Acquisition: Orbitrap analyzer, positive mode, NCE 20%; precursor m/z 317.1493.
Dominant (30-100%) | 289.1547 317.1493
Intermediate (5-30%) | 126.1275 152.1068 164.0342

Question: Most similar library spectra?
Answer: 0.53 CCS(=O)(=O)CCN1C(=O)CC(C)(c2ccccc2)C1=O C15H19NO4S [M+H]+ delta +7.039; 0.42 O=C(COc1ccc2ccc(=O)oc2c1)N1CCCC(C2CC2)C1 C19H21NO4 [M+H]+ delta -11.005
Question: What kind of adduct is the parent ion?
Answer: [M+H]+
Question: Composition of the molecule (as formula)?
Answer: C17H20N2O4
Question: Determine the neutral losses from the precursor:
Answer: CO (carbon monoxide) to 289.1547
Question: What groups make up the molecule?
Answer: imide, tertiary amine, benzene ring, piperidine
Question: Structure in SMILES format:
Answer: CC1CCN(C2CC(=O)N(c3ccc4c(c3)OCO4)C2=O)CC1
